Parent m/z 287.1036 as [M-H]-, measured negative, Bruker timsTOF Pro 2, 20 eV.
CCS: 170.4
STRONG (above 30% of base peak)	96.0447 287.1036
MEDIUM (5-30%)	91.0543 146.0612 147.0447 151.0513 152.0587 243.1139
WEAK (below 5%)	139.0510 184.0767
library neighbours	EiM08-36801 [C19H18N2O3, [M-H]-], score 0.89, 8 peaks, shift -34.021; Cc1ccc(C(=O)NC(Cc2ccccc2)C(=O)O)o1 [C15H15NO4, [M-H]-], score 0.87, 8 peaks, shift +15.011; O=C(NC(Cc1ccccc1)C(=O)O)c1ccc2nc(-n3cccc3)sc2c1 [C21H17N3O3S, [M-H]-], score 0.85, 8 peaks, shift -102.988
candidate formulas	C15H16N2O4 (-0.5 ppm), C8H22ClN4O3P (-3.2 ppm), C8H13FN8O3 (+4.9 ppm); 37 CHNOPSFCl formulas within 10 ppm
formula	C15H16N2O4
precursor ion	C15H15N2O4-
groups	carboxylic acid, amide, benzene ring
smiles	Cc1nc(C)c(C(=O)NC(Cc2ccccc2)C(=O)O)o1
name	(2R)-2-[(2,4-dimethyl-1,3-oxazol-5-yl)formamido]-3-phenylpropanoic acid
